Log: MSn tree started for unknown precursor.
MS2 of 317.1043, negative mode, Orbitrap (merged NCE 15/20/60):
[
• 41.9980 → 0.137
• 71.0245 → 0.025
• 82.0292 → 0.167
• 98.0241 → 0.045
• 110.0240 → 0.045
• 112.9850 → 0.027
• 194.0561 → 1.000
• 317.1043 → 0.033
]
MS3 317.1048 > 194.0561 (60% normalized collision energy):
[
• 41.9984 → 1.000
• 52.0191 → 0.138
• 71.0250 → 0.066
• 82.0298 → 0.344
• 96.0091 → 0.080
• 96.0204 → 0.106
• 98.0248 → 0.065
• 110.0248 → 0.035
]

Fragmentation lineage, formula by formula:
C15H14FN4O3- -(C7H6FN)-> C8H8N3O3-
adduct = [M-H]-
formula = C15H15FN4O3
smiles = Cc1noc(CNC(=O)C2CC(=O)N(c3ccc(F)cc3)C2)n1
